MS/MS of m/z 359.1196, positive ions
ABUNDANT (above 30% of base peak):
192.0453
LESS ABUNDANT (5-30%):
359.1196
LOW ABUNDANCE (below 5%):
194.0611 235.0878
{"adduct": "[M+H]+", "candidate_formulas": "C19H16F2N2O3 (-1.6 ppm), C15H25Cl2FO4 (+2.6 ppm), C16H17F3N2O4 (-4.8 ppm); 53 CHNOPSFCl formulas within 5 ppm", "formula": "C19H16F2N2O3", "fragments": "235.0878 C12H12FN2O2+, 192.0453 C10H7FNO2+", "smiles": "O=C1CCc2cc(C(=O)N3CCOc4cccc(F)c4C3)c(F)cc2N1", "instrument": "Orbitrap ID-X", "collision_energy": "NCE 20%"}
